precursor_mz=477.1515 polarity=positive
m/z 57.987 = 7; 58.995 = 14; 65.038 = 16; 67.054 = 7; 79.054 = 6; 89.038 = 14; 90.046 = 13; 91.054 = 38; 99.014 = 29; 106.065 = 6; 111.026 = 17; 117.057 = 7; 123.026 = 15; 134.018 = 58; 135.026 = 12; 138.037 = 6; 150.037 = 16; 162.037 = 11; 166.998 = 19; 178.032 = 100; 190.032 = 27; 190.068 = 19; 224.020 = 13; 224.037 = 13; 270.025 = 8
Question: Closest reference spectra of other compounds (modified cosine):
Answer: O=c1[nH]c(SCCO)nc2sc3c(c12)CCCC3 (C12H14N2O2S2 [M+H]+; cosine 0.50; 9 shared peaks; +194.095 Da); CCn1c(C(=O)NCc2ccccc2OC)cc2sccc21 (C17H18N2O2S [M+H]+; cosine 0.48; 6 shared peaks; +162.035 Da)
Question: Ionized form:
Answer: [M+H]+
Question: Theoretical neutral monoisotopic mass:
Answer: 476.1440
Question: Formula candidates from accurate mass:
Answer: C23H28N2O5S2 (+0.5 ppm), C15H24N8O8S (+0.9 ppm), C27H20N6OS (+4.8 ppm); 183 CHNOPSFCl formulas within 5 ppm
Question: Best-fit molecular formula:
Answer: C23H28N2O5S2
Question: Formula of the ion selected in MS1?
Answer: C23H29N2O5S2+
Question: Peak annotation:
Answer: 190.068 C11H12NS+; 190.032 C10H8NOS+; 178.032 C9H8NOS+; 166.998 C8H7S2+; 111.026 C6H7S+; 99.014 C4H5NS+; 91.054 C7H7+; 65.038 C5H5+
Question: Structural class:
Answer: Carboxylic acids and derivatives / Amino acids, peptides, and analogues
Question: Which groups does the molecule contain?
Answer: carboxylic acid, ester, lactam, secondary amine, thioether, benzene ring, thiophene
Question: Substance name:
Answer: Temocapril
Question: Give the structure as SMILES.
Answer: C1(c2cccs2)CN(CC(=O)O)C(=O)C(NC(CCc2ccccc2)C(=O)OCC)CS1
Question: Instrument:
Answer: Orbitrap ID-X, MSn scans merged into one pseudo-MS2
Question: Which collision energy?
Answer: stepped or merged NCE 20/30/40/60
